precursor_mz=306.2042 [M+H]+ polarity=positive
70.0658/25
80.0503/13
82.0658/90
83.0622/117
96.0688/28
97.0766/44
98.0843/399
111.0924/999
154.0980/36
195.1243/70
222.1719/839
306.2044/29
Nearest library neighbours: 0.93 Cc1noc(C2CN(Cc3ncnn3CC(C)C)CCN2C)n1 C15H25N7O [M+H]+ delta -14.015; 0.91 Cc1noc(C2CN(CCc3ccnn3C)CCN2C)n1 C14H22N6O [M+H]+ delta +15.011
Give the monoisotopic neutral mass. 305.1964
Which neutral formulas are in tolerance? C16H26F3NO (+0.9 ppm), C14H23N7O (+1.7 ppm), C19H25F2N (+4.6 ppm), C9H23F4N7 (+6.0 ppm), C16H29F2NS (-6.4 ppm); 13 CHNOPSFCl formulas within 10 ppm
Neutral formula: C14H23N7O
Identify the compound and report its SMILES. n1(C(C)C)ncnc1CN1CCN(C)C(c2nc(C)no2)C1
Which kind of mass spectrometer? Bruker timsTOF Pro 2
Energy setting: 20/40/60 eV combined
Collision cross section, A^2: 170.8
